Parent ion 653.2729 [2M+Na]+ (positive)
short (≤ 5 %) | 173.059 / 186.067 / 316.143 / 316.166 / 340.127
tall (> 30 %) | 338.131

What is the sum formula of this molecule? C17H21N3OS
Molecular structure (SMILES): N1(C(=O)C2CCC2)CCN(c2nc3cccc(C)c3s2)CC1
Instrument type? Bruker timsTOF Pro 2
Collision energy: 40 eV
CCS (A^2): 241.6
